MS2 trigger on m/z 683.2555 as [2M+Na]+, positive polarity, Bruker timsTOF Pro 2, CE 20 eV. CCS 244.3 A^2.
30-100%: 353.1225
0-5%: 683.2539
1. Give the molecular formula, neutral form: C16H18N4O4
